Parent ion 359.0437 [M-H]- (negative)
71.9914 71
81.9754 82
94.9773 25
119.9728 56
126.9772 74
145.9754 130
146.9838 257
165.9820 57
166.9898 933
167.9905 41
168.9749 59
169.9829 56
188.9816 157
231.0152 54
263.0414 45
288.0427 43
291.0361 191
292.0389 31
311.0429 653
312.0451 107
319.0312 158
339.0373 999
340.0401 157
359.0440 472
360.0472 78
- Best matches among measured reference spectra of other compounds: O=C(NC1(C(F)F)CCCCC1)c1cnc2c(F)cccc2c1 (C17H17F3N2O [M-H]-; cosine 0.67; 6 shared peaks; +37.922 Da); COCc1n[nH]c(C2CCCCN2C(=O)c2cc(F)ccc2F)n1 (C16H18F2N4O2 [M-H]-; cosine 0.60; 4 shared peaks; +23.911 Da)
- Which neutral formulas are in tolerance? C13H11F3N4O3S (+1.6 ppm), C11H17FO10S (-4.6 ppm), C12H10F6N2O4 (-9.7 ppm); 157 CHNOPSFCl formulas within 10 ppm
- State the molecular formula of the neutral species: C13H11F3N4O3S
- Precursor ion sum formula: C13H10F3N4O3S-
- What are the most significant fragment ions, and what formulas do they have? 339.0373 C13H9F2N4O3S-, 166.9898 C4H2F3N2S-, 146.9838 C4HF2N2S-
- Structure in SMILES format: O=C(NCc1cccnc1OC)C(=O)Nc1nc(C(F)(F)F)cs1
- Instrument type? Bruker timsTOF Pro 2
- Which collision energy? 20/40/60 eV combined
- CCS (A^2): 182.1
